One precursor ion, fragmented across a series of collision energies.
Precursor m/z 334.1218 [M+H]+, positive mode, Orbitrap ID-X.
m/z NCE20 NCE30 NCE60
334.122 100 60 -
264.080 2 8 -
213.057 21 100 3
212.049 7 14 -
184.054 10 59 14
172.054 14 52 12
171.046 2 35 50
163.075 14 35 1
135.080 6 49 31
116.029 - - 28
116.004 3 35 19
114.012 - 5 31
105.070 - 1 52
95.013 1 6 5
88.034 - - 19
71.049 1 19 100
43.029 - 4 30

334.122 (C16H20N3O3S+) rules the low-energy spectrum, and 71.049 (C4H7O+) rules the high-energy one.
{"fragments": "212.049 C8H10N3O2S+; 184.054 C7H10N3OS+; 172.054 C6H10N3OS+; 171.046 C6H9N3OS+; 163.075 C10H11O2+; 135.080 C9H11O+; 116.004 C3H4N2OS+; 114.012 C3H4N3S+", "formula": "C16H19N3O3S", "smiles": "Cc1cccc(C)c1OCC(=O)Nc1nnc(C2CCCO2)s1"}
